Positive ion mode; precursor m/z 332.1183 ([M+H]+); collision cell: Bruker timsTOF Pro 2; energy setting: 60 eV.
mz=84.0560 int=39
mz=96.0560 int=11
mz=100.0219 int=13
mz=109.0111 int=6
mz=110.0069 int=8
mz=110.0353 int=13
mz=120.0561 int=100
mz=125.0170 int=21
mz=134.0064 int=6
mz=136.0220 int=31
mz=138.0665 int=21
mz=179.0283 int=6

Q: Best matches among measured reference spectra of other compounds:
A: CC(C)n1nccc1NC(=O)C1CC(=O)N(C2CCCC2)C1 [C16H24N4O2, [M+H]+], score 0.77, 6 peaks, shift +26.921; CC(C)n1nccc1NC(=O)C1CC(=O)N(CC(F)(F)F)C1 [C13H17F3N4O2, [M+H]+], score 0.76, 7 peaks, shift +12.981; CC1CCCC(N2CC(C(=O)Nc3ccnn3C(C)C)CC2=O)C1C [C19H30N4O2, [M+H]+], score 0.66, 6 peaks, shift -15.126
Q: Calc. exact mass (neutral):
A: 331.1103
Q: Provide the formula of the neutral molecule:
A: C15H17N5O2S
Q: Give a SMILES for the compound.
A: CC(C)n1nccc1NC(=O)CCc1nc(-c2ccsc2)no1
Q: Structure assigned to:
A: N-[1-(propan-2-yl)-1H-pyrazol-5-yl]-3-[3-(thiophen-3-yl)-1,2,4-oxadiazol-5-yl]propanamide
